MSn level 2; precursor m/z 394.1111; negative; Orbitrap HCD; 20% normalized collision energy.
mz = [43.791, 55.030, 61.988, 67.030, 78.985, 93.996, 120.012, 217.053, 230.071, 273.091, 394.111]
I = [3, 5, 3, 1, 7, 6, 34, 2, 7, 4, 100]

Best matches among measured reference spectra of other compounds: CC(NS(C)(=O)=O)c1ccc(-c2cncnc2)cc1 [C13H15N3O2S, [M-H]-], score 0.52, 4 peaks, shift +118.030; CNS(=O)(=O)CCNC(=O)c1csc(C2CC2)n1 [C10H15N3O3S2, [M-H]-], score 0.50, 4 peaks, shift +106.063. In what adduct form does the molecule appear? [M-H]-. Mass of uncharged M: 395.1183. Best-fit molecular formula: C17H22ClN5O2S. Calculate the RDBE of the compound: 9. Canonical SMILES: N(C(C)c1nnc(N2CC=C(c3cccc(Cl)c3)CC2)n1C)S(C)(=O)=O.
